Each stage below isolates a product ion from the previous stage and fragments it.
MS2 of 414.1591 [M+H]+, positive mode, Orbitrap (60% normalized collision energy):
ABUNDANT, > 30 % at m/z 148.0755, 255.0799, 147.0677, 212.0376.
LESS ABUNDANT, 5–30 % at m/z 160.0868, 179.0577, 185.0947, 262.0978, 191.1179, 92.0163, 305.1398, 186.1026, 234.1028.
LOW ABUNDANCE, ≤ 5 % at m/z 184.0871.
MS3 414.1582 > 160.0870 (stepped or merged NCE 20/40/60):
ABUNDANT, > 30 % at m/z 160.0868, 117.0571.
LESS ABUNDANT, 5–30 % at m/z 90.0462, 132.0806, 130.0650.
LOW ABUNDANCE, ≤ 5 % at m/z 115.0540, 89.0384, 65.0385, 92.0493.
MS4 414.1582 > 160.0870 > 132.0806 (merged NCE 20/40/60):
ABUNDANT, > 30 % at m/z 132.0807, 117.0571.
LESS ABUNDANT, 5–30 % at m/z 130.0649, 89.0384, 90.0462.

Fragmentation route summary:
C20H24N5O3S+ -(C11H14N2O3S)-> C9H10N3+ -(N2)-> C9H10N+
{"formula": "C20H23N5O3S", "smiles": "Cc1cc(-c2cccnc2)nn1CCNC(=O)c1ccc(S(=O)(=O)N(C)C)cc1"}
